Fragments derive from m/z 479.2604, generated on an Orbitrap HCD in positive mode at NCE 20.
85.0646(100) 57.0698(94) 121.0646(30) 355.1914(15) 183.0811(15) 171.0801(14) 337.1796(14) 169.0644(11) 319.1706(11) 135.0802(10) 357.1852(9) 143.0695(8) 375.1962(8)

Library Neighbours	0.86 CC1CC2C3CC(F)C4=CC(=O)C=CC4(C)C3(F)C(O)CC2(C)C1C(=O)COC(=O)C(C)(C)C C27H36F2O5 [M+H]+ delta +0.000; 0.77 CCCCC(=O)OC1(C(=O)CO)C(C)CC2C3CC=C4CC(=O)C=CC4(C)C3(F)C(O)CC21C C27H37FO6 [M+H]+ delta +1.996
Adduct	[M+H]+
Neutral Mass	478.2531
Candidate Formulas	C27H36F2O5 (+0.1 ppm), C18H36ClFN10S (+2.8 ppm), C15H39N6O9P (+3.2 ppm), C26H34N6OS (+3.4 ppm), C20H41F3N2O3S2 (+4.3 ppm); 83 CHNOPSFCl formulas within 5 ppm
Formula	C27H36F2O5
Smiles	CCCCC(=O)OCC(=O)C1C(C)CC2C3CC(F)C4=CC(=O)C=CC4(C)C3(F)C(O)CC21C
Name	diflucortolone valerate
